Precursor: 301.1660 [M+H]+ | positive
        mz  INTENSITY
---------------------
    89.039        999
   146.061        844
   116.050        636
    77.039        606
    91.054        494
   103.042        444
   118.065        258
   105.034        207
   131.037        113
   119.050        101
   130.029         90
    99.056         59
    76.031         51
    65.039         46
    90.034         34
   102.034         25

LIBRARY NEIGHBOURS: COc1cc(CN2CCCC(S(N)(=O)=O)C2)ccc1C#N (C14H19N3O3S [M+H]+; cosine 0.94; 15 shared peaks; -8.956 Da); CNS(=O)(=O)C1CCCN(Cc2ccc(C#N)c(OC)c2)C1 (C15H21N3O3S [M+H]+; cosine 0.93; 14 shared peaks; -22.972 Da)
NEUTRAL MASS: 300.1586
FORMULA: C16H20N4O2
DIAGNOSTIC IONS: 91.054 = benzyl/tropylium; 77.039 = phenyl
SMILES: COc1cc(CN2CCC3C(C2)NC(=O)N3C)ccc1C#N
INSTRUMENT: Bruker timsTOF Pro 2
COLLISION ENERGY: 60 eV
CCS: 174.9
